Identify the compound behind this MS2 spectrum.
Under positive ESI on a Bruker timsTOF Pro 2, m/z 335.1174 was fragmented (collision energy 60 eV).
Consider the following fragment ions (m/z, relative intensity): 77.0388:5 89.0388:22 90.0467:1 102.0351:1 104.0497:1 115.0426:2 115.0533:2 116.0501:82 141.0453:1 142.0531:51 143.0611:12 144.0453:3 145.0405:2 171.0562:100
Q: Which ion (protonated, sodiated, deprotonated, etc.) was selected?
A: [M+H]+
Q: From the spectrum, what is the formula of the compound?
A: C15H18N4O3S
Q: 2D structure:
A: NS(=O)(=O)C1CCCN(C(=O)c2ccn(-c3ccccc3)n2)C1
Q: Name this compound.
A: 1-(1-phenyl-1H-pyrazole-3-carbonyl)piperidine-3-sulfonamide
